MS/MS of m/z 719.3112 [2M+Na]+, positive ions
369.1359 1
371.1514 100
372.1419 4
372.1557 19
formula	C17H24N4O2S
fragments	371.1514 C17H24N4NaO2S+
instrument	Bruker timsTOF Pro 2
collision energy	20 eV
ccs	272.1
